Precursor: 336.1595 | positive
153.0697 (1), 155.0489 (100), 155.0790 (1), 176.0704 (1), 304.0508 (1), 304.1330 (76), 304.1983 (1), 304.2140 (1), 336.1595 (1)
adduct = [M+H]+
neutral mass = 335.1521
formula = C21H21NO3
fragments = 304.1330 C20H18NO2+; 155.0489 C11H7O+
neutral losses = CH4O (methanol) to 304.1330
smiles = O(C)C(CNC(=O)c1cccc2ccccc12)c1cccc(OC)c1
instrument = Orbitrap ID-X
collision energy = NCE 15
